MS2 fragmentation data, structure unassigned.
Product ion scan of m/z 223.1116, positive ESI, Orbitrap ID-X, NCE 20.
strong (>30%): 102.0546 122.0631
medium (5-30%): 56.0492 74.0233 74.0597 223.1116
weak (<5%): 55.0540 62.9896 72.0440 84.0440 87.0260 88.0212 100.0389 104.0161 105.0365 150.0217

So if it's [M+H]+, the molecule itself is 223.1116 - 1.0073 = 222.1043 Da.
Accurate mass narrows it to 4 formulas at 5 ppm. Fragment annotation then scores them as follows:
C6H12F2N6O +1.2 ppm, 25%
C8H16ClFN4 -1.9 ppm, 12%
C8H18N2O3S +2.3 ppm, 100%
For C8H18N2O3S, m/z 102.0546 corresponds to C4H8NO2+; C6H12F2N6O offers no such fragment.
Formula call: C8H18N2O3S | +2.3 ppm | RDBE 1
Consistent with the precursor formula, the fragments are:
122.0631 C4H12NOS+, loss of C4H7NO2
105.0365 C4H9OS+, loss of C4H10N2O2
102.0546 C4H8NO2+, loss of C4H11NOS
100.0389 C4H6NO2+, loss of C4H13NOS
84.0440 C4H6NO+, loss of C4H13NO2S
74.0597 C3H8NO+, loss of C5H11NO2S
74.0233 C2H4NO2+, loss of C6H15NOS
62.9896 CH3OS+, loss of C7H16N2O2
56.0492 C3H6N+, loss of C5H13NO3S
Match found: C8H18N2O3S / CCCCS(=N)(=O)CCC(N)C(=O)O
Stereoisomers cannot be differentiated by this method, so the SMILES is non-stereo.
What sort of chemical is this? Amino acids, peptides, and analogues
